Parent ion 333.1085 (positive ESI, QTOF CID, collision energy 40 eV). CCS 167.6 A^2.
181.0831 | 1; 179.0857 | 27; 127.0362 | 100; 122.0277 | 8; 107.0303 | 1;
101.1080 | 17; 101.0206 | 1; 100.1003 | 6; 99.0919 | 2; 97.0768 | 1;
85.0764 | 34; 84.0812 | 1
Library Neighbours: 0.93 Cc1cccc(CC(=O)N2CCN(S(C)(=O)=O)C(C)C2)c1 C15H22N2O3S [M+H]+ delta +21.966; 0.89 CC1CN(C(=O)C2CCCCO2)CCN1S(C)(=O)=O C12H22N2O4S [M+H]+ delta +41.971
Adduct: [M+H]+
Neutral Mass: 332.1006
Formula: C14H18F2N2O3S
Groups: amide, sulfonamide, benzene ring, piperazine, aryl fluoride
Smiles: CC1CN(C(=O)Cc2cc(F)ccc2F)CCN1S(C)(=O)=O
